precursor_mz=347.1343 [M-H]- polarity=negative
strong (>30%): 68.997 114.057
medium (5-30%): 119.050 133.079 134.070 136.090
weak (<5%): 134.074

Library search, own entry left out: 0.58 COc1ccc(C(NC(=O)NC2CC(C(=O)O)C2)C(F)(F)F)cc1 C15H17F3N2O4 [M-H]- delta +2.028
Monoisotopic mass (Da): 348.1409
Candidate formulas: C17H21FN4OS (-1.2 ppm), C14H19F3N4O3 (+1.9 ppm), C14H22F2N4O2S (-4.5 ppm), C15H28Cl2F2O2 (-5.4 ppm), C11H23F3N4O3S (-7.8 ppm); 73 CHNOPSFCl formulas within 10 ppm
Predicted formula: C14H19F3N4O3
What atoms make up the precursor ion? C14H18F3N4O3-
Which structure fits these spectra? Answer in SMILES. FC(F)(F)C(NC(=O)NC1CC(C(=O)O)C1)c1c(C)nn(C)c1C
Instrument: Bruker timsTOF Pro 2
CE: 60 eV
Collision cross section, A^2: 176.0
